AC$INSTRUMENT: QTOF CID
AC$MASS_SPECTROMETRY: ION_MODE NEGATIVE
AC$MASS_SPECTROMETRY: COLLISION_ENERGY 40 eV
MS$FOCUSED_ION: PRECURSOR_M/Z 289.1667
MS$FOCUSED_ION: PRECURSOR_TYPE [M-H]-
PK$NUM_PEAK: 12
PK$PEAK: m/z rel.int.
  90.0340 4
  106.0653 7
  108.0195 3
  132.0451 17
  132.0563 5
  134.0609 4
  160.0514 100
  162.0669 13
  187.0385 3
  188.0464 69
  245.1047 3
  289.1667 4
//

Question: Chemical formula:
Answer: C15H22N4O2
Question: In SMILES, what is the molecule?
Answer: CCC(C)(CC)NC(=O)Cc1c(C)[nH]c2ccnn2c1=O
Question: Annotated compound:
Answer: 2-{5-methyl-7-oxo-4H,7H-pyrazolo[1,5-a]pyrimidin-6-yl}-N-(3-methylpentan-3-yl)acetamide
